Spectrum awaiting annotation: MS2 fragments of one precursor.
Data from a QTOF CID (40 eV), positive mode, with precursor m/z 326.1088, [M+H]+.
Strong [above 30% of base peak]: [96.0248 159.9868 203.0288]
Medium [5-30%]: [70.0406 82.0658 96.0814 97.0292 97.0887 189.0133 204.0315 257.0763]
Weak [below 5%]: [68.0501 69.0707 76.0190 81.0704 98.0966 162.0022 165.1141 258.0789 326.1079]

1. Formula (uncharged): C13H16FN5O2S
2. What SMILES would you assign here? O=S(=O)(c1cncc(F)c1)N1CCCC(Cn2cncn2)C1
